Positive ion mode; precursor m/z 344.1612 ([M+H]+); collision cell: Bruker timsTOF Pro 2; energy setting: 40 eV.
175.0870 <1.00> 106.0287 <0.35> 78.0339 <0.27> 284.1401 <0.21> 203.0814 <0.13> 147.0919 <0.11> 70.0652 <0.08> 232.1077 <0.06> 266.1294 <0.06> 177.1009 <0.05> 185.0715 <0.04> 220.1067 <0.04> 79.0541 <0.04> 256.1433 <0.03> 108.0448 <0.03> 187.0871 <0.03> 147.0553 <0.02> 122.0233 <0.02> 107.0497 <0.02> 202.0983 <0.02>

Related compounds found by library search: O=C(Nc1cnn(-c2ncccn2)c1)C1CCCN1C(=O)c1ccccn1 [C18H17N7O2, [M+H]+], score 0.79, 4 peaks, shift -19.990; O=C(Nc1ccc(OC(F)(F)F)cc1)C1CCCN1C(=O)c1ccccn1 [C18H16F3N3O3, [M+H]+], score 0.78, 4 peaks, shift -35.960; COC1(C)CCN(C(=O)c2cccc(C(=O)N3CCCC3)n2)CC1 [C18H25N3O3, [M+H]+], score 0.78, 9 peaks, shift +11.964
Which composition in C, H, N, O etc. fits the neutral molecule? C18H21N3O4
Annotated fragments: 284.1401 C16H18N3O2+, 203.0814 C11H11N2O2+, 175.0870 C10H11N2O+, 106.0287 C6H4NO+, 78.0339 C5H4N+
Name: rac-(1R,6S,7S)-3-[6-(pyrrolidine-1-carbonyl)pyridine-2-carbonyl]-3-azabicyclo[4.1.0]heptane-7-carboxylic acid
Can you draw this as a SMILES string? O=C(O)C1C2CCN(C(=O)c3cccc(C(=O)N4CCCC4)n3)CC21
